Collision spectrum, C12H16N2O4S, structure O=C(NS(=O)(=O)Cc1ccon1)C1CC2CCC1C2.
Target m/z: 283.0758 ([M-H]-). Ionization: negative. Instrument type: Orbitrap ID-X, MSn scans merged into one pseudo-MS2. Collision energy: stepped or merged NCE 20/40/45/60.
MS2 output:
| mass/charge | Abund | Ion |
| :-: | :-: | :-: |
| 283.075 | 1000 | C12H15N2O4S- |
| 191.107 | 24 |  |
| 163.113 | 40 |  |
| 162.092 | 59 |  |
| 138.092 | 771 | C8H12NO- |
| 77.965 | 29 | NO2S- |
| 41.998 | 302 | CNO- |
